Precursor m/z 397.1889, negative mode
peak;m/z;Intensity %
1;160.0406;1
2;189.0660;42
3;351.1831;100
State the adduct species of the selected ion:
[M+HCOO]-
Neutral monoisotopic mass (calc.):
352.1899
Which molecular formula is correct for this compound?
C20H24N4O2
Which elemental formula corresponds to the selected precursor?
C21H25N4O4-
Which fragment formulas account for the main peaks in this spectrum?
351.1831 C20H23N4O2-; 189.0660 C10H9N2O2-
What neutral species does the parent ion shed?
CH2O2 (formic acid from the adduct) to 351.1831
Structure, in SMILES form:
Cc1cccc(C2CCCN2C(=O)NCCc2cccc(C(N)=O)c2)n1
Name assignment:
N-[2-(3-carbamoylphenyl)ethyl]-2-(6-methylpyridin-2-yl)pyrrolidine-1-carboxamide
MS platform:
Bruker timsTOF Pro 2
Collision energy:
20 eV
Collision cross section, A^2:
192.8
